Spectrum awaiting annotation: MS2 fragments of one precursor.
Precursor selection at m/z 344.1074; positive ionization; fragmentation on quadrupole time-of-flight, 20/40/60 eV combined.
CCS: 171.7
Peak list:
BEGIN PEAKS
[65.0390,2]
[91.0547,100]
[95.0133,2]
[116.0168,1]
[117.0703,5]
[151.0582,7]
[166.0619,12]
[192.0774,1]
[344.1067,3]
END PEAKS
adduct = [M+H]+
formula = C17H17N3O3S
smiles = CC(SCc1ccccc1)C(=O)NCc1noc(-c2ccco2)n1
